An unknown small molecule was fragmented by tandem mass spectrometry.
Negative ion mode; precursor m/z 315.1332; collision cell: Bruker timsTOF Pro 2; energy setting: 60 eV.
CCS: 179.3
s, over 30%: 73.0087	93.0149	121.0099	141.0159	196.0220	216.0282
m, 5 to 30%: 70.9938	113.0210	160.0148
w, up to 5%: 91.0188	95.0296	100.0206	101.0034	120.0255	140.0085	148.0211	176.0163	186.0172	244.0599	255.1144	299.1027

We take [M-H]-, so the intact neutral weighs 315.1332 + 1.0073 = 316.1405 Da.
42 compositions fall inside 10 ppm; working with C15H19F3N2O2 (+1.9 ppm; RDBE 6).
My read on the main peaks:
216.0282 C9H5F3NO2-, loss of C6H13N
196.0220 C9H4F2NO2-, loss of C6H14FN
176.0163 C9H3FNO2-, loss of C6H15F2N
160.0148 C7H3F3O-, loss of C8H15N2O
141.0159 C7H3F2O-, loss of C8H15FN2O
121.0099 C7H2FO-, loss of C8H16F2N2O
113.0210 C6H3F2-, loss of C9H15FN2O2
101.0034 C7HO-, loss of C8H17F3N2O
73.0087 C6H-, loss of C9H17F3N2O2
It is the C15H19F3N2O2 compound drawn as CN1CCC(CNC(=O)c2cc(O)ccc2C(F)(F)F)CC1.
